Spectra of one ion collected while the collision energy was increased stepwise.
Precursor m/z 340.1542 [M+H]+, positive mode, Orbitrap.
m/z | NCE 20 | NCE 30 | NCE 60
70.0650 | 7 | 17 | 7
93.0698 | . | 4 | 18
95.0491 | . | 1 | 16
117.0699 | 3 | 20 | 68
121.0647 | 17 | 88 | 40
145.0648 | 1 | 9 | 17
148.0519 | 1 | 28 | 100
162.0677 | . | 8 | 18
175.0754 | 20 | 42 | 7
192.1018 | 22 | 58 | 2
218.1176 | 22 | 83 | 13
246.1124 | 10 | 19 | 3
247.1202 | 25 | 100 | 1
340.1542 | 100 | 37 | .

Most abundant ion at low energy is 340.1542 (C20H22NO4+); at high energy it is 148.0519 (C9H8O2+).
- Fragment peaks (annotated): 247.1202 C14H17NO3+; 246.1124 C14H16NO3+; 218.1176 C13H16NO2+; 192.1018 C11H14NO2+; 175.0754 C11H11O2+; 162.0677 C10H10O2+; 148.0519 C9H8O2+; 145.0648 C10H9O+
- From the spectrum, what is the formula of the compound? C20H21NO4
- Annotation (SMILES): CC(Oc1ccccc1)C(=O)N1CCC(c2ccc3c(c2)OCO3)C1
